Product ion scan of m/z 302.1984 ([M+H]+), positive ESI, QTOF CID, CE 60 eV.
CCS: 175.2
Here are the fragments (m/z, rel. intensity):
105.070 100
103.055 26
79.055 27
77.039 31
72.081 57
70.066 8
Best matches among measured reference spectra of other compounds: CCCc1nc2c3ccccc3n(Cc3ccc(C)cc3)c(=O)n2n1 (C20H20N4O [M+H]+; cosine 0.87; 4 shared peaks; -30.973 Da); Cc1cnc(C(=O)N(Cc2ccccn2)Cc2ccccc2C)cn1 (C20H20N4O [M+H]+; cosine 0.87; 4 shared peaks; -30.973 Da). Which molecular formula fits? C16H23N5O. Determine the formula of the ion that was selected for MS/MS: C16H24N5O+. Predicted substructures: tertiary amine; urea; benzene ring; pyrazole. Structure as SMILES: Cc1cccc(CNC(=O)Nc2ccn(CCN(C)C)n2)c1.
